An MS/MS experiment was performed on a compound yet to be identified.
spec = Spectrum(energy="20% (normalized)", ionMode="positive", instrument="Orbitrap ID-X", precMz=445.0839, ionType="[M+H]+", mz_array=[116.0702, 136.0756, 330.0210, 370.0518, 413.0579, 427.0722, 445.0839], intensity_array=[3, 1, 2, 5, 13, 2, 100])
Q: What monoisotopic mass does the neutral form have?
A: 444.0771
Q: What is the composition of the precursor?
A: C15H22IN6O2+
Q: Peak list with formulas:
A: 413.0579 C14H18IN6O+, 370.0518 C13H17IN5+, 116.0702 C5H10NO2+
Q: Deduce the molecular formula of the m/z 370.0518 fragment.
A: C13H17IN5+
Q: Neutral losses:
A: CH4O (methanol) to 413.0579
Q: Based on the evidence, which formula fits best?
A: C15H21IN6O2
Q: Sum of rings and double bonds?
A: 8
Q: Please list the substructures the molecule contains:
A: methoxy, carbamate, pyrazole, pyrimidine
Q: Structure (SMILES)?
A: COC(=O)NC(C)CNc1nccc(-c2cn(C(C)C)nc2I)n1
